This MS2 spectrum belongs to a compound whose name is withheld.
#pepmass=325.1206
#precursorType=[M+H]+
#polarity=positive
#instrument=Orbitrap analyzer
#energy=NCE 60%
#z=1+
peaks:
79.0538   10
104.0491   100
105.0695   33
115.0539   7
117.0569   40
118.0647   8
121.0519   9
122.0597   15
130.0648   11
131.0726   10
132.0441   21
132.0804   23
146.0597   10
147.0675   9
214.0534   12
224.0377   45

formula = C15H20N2O4S
smiles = N1(c2cccc(C(=O)N3CCOC(C)C3)c2)CCCS1(=O)=O
